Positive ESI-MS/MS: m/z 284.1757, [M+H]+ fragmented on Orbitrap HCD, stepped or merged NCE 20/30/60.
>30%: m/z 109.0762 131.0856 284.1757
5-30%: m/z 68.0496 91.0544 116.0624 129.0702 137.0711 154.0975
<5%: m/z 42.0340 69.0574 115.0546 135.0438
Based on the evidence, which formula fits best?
C17H21N3O
Give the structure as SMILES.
Cc1ccc2c(c1)CCC2NC(=O)Cc1c(C)n[nH]c1C
